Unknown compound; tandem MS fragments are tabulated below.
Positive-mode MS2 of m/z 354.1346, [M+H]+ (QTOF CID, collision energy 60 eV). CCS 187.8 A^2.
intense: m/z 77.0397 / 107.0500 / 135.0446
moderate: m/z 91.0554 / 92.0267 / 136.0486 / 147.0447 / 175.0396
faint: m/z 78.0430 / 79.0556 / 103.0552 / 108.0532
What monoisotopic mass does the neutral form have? 353.1263
Precursor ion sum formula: C20H20NO5+
Determine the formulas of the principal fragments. 135.0446 C8H7O2+, 107.0500 C7H7O+, 77.0397 C6H5+
What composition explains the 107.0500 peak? C7H7O+
Neutral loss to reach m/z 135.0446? C12H13NO3
Structurally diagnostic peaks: 135.0446 = methylenedioxybenzyl or methoxybenzoyl, 77.0397 = phenyl
What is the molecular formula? C20H19NO5
RDB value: 12
What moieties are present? ester, amide, methoxy, benzene ring, furan
Best-matching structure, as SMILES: CCOC(=O)c1oc2ccccc2c1CNC(=O)c1ccc(OC)cc1
